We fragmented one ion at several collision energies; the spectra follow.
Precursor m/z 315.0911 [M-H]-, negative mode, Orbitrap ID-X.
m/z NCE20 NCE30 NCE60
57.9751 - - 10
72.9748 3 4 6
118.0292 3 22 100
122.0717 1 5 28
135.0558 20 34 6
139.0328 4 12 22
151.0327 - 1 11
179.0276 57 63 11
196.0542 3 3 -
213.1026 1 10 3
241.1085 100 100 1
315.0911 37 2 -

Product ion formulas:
179.0276 C8H7N2OS-; 151.0327 C7H7N2S-; 139.0328 C6H7N2S-; 135.0558 C7H7N2O-; 118.0292 C7H4NO-; 57.9751 CNS-
Neutral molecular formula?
C15H16N4O2S
Give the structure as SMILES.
Cc1cc(C)nc(SCC(=O)NN=Cc2cccc(O)c2)n1
Any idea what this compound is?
2-[(4,6-dimethyl-2-pyrimidinyl)sulfanyl]-N'-(3-hydroxybenzylidene)acetohydrazide
